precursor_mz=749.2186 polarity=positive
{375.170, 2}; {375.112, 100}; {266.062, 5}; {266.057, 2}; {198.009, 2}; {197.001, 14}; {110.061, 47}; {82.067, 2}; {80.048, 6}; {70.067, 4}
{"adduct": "[2M+H]+", "formula": "C17H18N4O4S", "groups": "sulfonamide, benzene ring, pyridine, pyrrolidine, imidazole", "smiles": "Cc1ccc(OC2CCN(S(=O)(=O)c3ccc4[nH]c(=O)[nH]c4c3)C2)cn1", "instrument": "Bruker timsTOF Pro 2", "collision_energy": "60 eV", "ccs": "259.4"}
